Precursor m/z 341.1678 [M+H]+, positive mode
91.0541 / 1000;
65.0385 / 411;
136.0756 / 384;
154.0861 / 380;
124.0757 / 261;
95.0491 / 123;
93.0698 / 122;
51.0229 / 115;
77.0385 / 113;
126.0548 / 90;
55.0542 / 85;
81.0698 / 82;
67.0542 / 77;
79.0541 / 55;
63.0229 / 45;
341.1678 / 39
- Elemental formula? C17H22F2N2O3
- Product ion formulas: 154.0861 C8H12NO2+, 136.0756 C8H10NO+, 124.0757 C7H10NO+, 91.0541 C7H7+, 65.0385 C5H5+
- Diagnostic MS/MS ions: 77.0385 = phenyl
- Structure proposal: CC(COc1ccc(F)cc1F)NC(=O)N1CCC2(CCO2)CC1
- Which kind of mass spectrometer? Orbitrap ID-X, MSn scans merged into one pseudo-MS2
- CE: stepped or merged NCE 20/30/40/60
